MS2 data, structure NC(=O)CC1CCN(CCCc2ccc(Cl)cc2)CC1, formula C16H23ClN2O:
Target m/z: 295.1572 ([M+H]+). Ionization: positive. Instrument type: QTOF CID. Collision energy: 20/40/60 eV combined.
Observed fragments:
strong (>30%): 125.016 [C7H6Cl+] 295.158 [C16H24ClN2O+]
medium (5-30%): 82.065 [C5H8N+] 83.049 [C5H7O+] 86.060 [C4H8NO+] 96.081 [C6H10N+] 126.092 [C7H12NO+] 155.026 234.105 [C14H17ClN+] 278.131 [C16H21ClNO+]
weak (<5%): 89.039 [C7H5+]
Collision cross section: 165.0
